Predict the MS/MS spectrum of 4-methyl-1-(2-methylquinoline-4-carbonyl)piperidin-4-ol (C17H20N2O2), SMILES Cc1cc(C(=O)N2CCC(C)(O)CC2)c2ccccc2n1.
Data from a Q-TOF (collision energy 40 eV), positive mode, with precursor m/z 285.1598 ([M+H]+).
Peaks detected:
- HIGH, > 30 %: 144.0814 [C10H10N+]
- MID, 5–30 %: 285.1602 [C17H21N2O2+], 143.0736 [C10H9N+], 172.0769 [C11H10NO+]
- LOW, ≤ 5 %: 130.0657 [C9H8N+], 129.0586 [C9H7N+], 199.0880 [C12H11N2O+], 267.1501 [C17H19N2O+], 257.1658 [C16H21N2O+]
CCS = 171.4
